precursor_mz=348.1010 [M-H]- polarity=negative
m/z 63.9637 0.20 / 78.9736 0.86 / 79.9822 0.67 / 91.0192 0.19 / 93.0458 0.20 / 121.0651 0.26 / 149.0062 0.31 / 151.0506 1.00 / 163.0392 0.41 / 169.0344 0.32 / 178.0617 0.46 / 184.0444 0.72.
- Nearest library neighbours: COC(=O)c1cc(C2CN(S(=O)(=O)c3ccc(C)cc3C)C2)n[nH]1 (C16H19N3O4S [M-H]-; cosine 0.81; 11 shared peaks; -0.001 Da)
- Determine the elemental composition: C16H19N3O4S
- Parent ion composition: C16H18N3O4S-
- Interpret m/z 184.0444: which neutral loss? C8H8N2O2
- Give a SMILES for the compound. CCc1ccccc1S(=O)(=O)N1CC(c2cc(C(=O)OC)[nH]n2)C1
- Instrument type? Bruker timsTOF Pro 2
- Collision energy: 60 eV
- Collision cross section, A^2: 183.5
